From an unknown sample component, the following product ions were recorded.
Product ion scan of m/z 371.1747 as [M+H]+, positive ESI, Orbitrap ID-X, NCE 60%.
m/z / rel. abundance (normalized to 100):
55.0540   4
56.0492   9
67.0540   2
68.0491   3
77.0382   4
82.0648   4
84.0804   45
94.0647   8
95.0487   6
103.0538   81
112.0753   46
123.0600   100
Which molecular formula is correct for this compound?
C21H23FN2O3
Give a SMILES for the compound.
CC(c1ccccc1F)N1CCC(C(=O)Nc2ccc3c(c2)OCO3)CC1
